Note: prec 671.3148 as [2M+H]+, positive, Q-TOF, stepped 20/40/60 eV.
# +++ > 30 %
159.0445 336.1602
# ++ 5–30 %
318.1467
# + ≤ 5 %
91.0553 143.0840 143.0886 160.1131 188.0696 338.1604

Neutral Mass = 335.1521
Formula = C21H21NO3
Fragments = 336.1602 C21H22NO3+; 318.1467 C21H20NO2+; 159.0445 C10H7O2+
Smiles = Cc1cccc2cc(C(=O)N3CCC(CO)(c4ccccc4)C3)oc12
